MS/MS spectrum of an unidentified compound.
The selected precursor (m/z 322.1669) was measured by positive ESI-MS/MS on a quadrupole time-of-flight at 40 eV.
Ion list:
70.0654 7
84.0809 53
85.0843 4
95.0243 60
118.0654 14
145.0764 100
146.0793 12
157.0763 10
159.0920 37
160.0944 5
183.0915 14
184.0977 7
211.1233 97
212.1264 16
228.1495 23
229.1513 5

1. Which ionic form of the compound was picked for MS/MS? [M+H]+
2. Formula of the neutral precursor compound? C18H19N5O
3. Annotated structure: c1(C(=O)N2CCCCC2c2nc(-c3ccccc3)c[nH]2)cn[nH]c1
4. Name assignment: 2-(4-phenyl-1H-imidazol-2-yl)-1-(1H-pyrazole-4-carbonyl)piperidine
